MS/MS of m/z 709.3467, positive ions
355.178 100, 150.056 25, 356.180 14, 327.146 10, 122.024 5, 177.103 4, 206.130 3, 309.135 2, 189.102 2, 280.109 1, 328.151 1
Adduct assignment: [2M+H]+. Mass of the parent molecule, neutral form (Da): 354.1692. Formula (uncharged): C19H22N4O3. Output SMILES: CCOc1ncccc1C(=O)NCC1CC(=O)N(C)C1c1cccnc1. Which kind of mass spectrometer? Bruker timsTOF Pro 2. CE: stepped 20/40/60 eV. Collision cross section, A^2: 264.6.
